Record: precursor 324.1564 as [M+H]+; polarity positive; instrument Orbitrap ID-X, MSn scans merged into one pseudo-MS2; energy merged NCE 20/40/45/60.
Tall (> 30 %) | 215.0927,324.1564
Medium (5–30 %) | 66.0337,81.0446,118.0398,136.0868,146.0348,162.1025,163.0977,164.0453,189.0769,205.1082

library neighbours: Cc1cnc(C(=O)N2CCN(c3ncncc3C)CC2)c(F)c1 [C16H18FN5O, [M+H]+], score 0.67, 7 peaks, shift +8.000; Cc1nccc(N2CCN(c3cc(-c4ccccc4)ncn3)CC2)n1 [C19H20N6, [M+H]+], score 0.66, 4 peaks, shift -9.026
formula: C16H17N7O
rdbe: 12
smiles: c1(N2CCN(C(=O)c3ccc4nccn4n3)CC2)ncncc1C
